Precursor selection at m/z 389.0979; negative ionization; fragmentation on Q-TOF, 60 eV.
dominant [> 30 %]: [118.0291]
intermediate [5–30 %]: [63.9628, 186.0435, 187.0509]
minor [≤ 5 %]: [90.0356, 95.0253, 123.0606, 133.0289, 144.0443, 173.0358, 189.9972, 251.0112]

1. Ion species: [M-H]-
2. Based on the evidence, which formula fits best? C19H19FN2O4S
3. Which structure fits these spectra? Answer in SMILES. COc1ccc(-c2noc(C(C)S(=O)(=O)Cc3ccc(F)cc3C)n2)cc1
